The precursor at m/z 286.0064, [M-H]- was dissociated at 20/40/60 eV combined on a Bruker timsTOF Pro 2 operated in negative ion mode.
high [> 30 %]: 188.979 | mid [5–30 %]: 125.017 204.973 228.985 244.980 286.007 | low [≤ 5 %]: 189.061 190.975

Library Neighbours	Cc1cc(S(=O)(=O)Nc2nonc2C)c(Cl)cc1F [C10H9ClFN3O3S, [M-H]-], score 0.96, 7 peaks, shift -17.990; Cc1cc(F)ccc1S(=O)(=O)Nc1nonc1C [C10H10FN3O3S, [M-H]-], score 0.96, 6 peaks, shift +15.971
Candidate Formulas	C10H8Cl2FN5 (-1.4 ppm), C10H10ClN3O3S (+1.9 ppm), C14H7FNO3P (-3.8 ppm), C10H13Cl2F2NS (+8.0 ppm); 47 CHNOPSFCl formulas within 10 ppm
Formula	C10H10ClN3O3S
Precursor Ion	C10H9ClN3O3S-
Rdbe	7
Smiles	Cc1ccc(S(=O)(=O)Nc2nonc2C)cc1Cl
